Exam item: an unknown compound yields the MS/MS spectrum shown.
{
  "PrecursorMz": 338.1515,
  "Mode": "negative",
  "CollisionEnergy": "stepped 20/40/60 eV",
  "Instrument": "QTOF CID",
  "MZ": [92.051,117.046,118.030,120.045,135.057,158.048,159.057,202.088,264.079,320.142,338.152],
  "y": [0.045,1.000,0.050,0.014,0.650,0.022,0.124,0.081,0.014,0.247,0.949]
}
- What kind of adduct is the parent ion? [M-H]-
- Neutral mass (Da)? 339.1583
- Formula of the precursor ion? C19H20N3O3-
- Annotate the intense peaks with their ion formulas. 320.142 C19H18N3O2-; 135.057 C7H7N2O-; 117.046 C7H5N2-
- Any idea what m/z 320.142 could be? C19H18N3O2-
- Which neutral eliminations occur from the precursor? H2O (water) to 320.142
- Molecular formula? C19H21N3O3
- Sum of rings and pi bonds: 11
- What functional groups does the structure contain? amide; aniline nitrogen; benzene ring
- Structure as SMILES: CCC1CN(CC(=O)Nc2ccccc2C(N)=O)c2ccccc2O1
